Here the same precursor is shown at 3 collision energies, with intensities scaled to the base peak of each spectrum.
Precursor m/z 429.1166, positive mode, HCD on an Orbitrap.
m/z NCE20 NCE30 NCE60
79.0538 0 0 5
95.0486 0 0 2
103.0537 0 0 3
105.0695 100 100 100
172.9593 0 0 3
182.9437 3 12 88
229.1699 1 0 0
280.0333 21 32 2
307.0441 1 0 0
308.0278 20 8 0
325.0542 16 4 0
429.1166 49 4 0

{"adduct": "[M+H]+", "fragments": "325.0542 C14H18BrN2O2+; 308.0278 C14H15BrNO2+; 280.0333 C13H15BrNO+; 182.9437 C7H4BrO+; 105.0695 C8H9+", "formula": "C22H25BrN2O2", "smiles": "Cc1ccc(CNC(=O)C2(C)CCCN(C(=O)c3cccc(Br)c3)C2)cc1", "name": "1-(3-bromobenzoyl)-3-methyl-N-[(4-methylphenyl)methyl]piperidine-3-carboxamide"}
